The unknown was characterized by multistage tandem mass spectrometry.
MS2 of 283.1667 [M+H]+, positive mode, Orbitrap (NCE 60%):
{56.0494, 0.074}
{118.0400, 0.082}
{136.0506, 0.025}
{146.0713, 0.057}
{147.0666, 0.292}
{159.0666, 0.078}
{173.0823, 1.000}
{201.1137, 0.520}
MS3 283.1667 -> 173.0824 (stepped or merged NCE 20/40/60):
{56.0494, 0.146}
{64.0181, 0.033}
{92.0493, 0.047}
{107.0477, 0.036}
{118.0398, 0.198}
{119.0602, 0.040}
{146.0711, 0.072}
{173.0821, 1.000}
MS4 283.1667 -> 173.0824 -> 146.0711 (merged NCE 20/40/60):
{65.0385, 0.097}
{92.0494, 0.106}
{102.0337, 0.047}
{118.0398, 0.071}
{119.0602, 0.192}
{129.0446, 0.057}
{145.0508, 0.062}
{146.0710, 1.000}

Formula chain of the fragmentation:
C15H19N6+ -(C6H10N2)-> C9H9N4+ -(CHN)-> C8H8N3+
Q: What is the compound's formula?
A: C15H18N6
Q: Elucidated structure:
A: Cc1cnn(C2CCCN(c3ncnc4[nH]ccc34)C2)c1
